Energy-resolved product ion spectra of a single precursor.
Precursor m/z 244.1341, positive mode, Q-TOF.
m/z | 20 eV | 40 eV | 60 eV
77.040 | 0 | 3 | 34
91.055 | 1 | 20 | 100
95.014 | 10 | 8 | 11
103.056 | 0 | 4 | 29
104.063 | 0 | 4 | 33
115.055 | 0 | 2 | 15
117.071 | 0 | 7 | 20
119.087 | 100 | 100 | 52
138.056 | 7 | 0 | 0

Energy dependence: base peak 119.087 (C9H11+) at low CE -> 91.055 (C7H7+) at high CE.
1. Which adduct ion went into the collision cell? [M+H]+
2. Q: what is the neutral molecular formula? C15H17NO2
3. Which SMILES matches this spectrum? Cc1ccc(CN(C)C(=O)c2ccco2)c(C)c1
4. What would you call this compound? N-[(2,4-dimethylphenyl)methyl]-N-methylfuran-2-carboxamide
